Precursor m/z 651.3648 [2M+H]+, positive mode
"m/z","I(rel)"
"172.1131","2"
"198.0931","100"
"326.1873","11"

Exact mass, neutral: 325.1790. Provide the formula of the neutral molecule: C19H23N3O2. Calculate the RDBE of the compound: 10. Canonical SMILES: CC1NC(=O)CCC1NC(=O)c1cccn1CCc1ccccc1. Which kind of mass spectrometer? Bruker timsTOF Pro 2. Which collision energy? 40 eV. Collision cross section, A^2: 248.0.
